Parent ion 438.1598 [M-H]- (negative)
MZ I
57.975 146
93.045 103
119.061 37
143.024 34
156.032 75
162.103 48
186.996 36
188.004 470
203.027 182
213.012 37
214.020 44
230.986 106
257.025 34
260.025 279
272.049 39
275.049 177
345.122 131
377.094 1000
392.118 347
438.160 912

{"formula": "C22H25N5O3S", "fragments": "392.118 C20H18N5O2S-; 275.049 C13H11N2O3S-; 272.049 C13H10N3O2S-; 213.012 C11H5N2OS-; 203.027 C10H7N2OS-; 162.103 C9H12N3-; 93.045 C5H5N2-; 57.975 CNS-", "name": "ETHYL 5-METHOXY-3-{[4-(PYRIDIN-2-YL)PIPERAZINE-1-CARBOTHIOYL]AMINO}-1H-INDOLE-2-CARBOXYLATE", "smiles": "CCOC(=O)c1[nH]c2ccc(OC)cc2c1NC(=S)N1CCN(c2ccccn2)CC1", "instrument": "Orbitrap ID-X", "collision_energy": "NCE 20/45/60 merged"}
